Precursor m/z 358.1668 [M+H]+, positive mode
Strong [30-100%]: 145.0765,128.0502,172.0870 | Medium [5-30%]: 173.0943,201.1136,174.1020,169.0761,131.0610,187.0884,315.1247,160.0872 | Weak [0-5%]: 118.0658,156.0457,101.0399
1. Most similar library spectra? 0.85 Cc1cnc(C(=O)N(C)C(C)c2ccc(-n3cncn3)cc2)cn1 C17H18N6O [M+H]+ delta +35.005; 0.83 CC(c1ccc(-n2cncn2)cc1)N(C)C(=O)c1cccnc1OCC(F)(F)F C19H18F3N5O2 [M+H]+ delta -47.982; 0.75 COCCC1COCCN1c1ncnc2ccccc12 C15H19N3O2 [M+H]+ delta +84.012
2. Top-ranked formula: C21H19N5O
3. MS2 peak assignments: 201.1136 C11H13N4+; 174.1020 C10H12N3+; 172.0870 C10H10N3+; 145.0765 C9H9N2+; 128.0502 C9H6N+
4. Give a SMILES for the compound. CC(c1ccc(-n2cncn2)cc1)N(C)C(=O)c1ccc2ccccc2n1
5. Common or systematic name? N-methyl-N-{1-[4-(1H-1,2,4-triazol-1-yl)phenyl]ethyl}quinoline-2-carboxamide
6. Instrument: Bruker timsTOF Pro 2
7. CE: 40 eV
8. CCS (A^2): 201.2
